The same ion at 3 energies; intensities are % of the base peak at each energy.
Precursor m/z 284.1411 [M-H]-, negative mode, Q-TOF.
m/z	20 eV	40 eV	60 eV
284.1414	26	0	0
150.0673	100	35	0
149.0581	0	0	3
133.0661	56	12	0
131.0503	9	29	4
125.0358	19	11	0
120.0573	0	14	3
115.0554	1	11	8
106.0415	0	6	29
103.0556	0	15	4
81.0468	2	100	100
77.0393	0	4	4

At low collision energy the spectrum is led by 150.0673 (C7H8N3O-); at high energy, 81.0468 (C4H5N2-) takes over.
Q: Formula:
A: C16H19N3O2
Q: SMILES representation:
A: Cc1c[nH]nc1C(=O)N1CCOCC1Cc1ccccc1
Q: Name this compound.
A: 3-benzyl-4-(4-methyl-1H-pyrazole-3-carbonyl)morpholine
